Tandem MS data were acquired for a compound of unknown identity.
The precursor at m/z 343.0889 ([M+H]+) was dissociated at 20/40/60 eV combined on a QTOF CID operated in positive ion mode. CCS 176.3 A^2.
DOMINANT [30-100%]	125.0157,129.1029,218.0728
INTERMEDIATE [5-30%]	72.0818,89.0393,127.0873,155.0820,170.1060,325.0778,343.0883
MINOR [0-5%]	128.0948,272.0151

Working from [M+H]+: M = 343.0889 - 1.0073 = 342.0816 Da.
Elemental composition C15H19ClN2O3S (+3.3 ppm, RDBE 7), picked from 104 formulas within 10 ppm.
Assign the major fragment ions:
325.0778 C15H18ClN2O2S+, loss of water (H2O)
155.0820 C7H11N2O2+, loss of C8H9ClOS
129.1029 C6H13N2O+, loss of C9H7ClO2S
127.0873 C6H11N2O+, loss of C9H9ClO2S
125.0157 C7H6Cl+, loss of C8H14N2O3S; chlorobenzyl
89.0393 C7H5+, loss of C8H15ClN2O3S
72.0818 C4H10N+, loss of C11H10ClNO3S
For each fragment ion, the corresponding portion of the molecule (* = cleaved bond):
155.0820 *C(=O)NCC(=O)N1CCCC1
129.1029 *NCC(=O)N1CCCC1
127.0873 *NCC(=O)N1CCCC1
125.0157 *Cc1ccccc1Cl
Pretty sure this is O=C(CS(=O)Cc1ccccc1Cl)NCC(=O)N1CCCC1 - formula checks out as C15H19ClN2O3S.
